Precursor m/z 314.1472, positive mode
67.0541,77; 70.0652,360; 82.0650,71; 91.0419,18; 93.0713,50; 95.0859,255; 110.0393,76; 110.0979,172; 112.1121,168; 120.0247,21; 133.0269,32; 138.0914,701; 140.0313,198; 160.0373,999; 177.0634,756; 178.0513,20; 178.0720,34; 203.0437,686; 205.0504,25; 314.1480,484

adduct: [M+H]+
formula: C15H18F3N3O
fragments: 203.0437 C8H6F3N2O+; 177.0634 C7H8F3N2+; 160.0373 C7H5F3N+; 138.0914 C8H12NO+; 70.0652 C4H8N+
groups: urea, pyridine, trifluoromethyl
smiles: O=C(NCc1cccc(C(F)(F)F)n1)NCC1CC1C1CC1
instrument: Bruker timsTOF Pro 2
collision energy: 20/40/60 eV combined
ccs: 166.0
